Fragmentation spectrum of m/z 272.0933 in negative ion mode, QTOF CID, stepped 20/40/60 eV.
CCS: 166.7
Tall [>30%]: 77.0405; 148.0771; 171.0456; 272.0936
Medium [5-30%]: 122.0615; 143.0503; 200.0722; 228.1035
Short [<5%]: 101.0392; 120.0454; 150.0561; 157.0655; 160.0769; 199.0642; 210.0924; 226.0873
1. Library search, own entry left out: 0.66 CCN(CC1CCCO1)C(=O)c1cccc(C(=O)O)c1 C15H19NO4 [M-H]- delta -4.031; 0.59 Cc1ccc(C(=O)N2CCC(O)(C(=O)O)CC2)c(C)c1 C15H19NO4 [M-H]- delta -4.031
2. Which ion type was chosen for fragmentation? [M-H]-
3. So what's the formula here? C15H15NO4
4. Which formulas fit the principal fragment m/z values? 228.1035 C14H14NO2-, 210.0924 C14H12NO-, 200.0722 C12H10NO2-, 171.0456 C11H7O2-, 148.0771 C9H10NO-, 143.0503 C10H7O-, 122.0615 C7H8NO-, 77.0405 C6H5-
5. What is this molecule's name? 3-{ethyl[(furan-3-yl)methyl]carbamoyl}benzoic acid
6. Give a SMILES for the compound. CCN(Cc1ccoc1)C(=O)c1cccc(C(=O)O)c1
